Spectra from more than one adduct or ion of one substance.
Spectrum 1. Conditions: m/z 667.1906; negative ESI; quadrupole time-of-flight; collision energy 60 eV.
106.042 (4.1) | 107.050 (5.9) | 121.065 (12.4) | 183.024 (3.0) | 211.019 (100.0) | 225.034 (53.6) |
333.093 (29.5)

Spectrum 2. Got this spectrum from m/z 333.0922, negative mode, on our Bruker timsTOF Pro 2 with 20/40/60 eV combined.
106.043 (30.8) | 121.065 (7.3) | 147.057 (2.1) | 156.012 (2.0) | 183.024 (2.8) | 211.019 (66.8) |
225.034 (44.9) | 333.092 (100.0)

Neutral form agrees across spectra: 334.0989 from 667.1906 as [2M-H]-; 334.0995 from 333.0922 as [M-H]-.
- Formula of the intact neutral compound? C16H18N2O4S
- Key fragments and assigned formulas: from the [M-H]- precursor, 225.034 C9H9N2O3S-; 211.019 C8H7N2O3S-; 121.065 C8H9O-; 106.043 C7H6O-
- Inferred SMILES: COc1cccc(CC(=O)NCc2cccc(S(N)(=O)=O)c2)c1
